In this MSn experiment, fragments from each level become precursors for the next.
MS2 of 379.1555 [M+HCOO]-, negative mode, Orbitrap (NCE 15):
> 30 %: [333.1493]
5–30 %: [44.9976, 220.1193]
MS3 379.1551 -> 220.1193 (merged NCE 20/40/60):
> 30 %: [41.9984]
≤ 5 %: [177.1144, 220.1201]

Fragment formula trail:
C16H23N6O3S- -(C6H9NO2S)-> C10H14N5O-
{"formula": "C15H22N6OS", "smiles": "CCNc1cc(NCCNC(=O)c2sc(C)nc2C)nc(C)n1"}
